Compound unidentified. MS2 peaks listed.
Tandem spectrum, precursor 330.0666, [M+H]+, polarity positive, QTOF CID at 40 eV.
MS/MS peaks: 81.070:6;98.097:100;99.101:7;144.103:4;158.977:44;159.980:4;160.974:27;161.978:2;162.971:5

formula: C15H17Cl2NO3
smiles: O=C(Cc1c(Cl)cccc1Cl)NC1(C(=O)O)CCCCC1
